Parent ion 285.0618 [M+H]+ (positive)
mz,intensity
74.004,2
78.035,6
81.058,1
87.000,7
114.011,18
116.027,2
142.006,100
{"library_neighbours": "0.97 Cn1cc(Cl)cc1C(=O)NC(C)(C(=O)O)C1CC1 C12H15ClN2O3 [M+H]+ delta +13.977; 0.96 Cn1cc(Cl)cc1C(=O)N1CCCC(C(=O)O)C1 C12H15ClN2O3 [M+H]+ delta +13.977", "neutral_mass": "284.0539", "candidate_formulas": "C10H12ClF3N2O2 (+2.1 ppm), C10H17FO4S2 (-2.5 ppm), C8H11F3N4O2S (-3.4 ppm), C11H13FN4S2 (-7.2 ppm), C8H14FN2O6P (-10.0 ppm); 44 CHNOPSFCl formulas within 10 ppm", "formula": "C10H12ClF3N2O2", "rdbe": "4", "smiles": "Cn1cc(Cl)cc1C(=O)NCC(C)(O)C(F)(F)F", "instrument": "Bruker timsTOF Pro 2", "collision_energy": "40 eV", "ccs": "155.7"}
